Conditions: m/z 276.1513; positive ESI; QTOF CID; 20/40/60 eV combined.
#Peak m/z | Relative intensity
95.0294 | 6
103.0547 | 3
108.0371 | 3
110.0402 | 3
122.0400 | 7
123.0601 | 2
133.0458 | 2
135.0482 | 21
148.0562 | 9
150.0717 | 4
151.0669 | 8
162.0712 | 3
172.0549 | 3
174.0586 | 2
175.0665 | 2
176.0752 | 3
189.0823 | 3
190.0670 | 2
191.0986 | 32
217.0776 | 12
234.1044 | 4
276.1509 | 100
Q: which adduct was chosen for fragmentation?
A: [M+H]+
Q: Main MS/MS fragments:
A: 234.1044 C12H13FN3O+; 217.0776 C12H10FN2O+; 191.0986 C11H12FN2+; 95.0294 C6H4F+
Q: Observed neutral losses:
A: C3H6 (propene) to 234.1044
Q: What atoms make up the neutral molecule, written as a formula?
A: C15H18FN3O
Q: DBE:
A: 8
Q: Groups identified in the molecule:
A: amide; benzene ring; pyrazole; aryl fluoride
Q: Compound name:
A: 1-(4-fluorophenyl)-3,5-dimethyl-N-(propan-2-yl)-1H-pyrazole-4-carboxamide
Q: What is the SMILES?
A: Cc1nn(-c2ccc(F)cc2)c(C)c1C(=O)NC(C)C
